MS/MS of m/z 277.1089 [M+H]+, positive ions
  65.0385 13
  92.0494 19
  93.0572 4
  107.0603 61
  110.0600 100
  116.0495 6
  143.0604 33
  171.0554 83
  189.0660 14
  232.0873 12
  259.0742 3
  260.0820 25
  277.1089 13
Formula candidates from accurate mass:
C10H17ClF4N2 (-0.1 ppm), C16H12N4O (+1.9 ppm), C13H13FN4O2 (-2.3 ppm), C8H16N6O3S (+4.2 ppm); 14 CHNOPSFCl formulas within 5 ppm
Give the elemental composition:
C16H12N4O
Which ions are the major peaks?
260.0820 C16H10N3O+; 93.0572 C6H7N+; 92.0494 C6H6N+
Functional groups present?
benzene ring; pyridine; indole
Structure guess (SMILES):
O=c1c2[nH]c3ccccc3c2cnn1Cc1ccccn1
Instrument:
Orbitrap ID-X
Energy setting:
NCE 45%
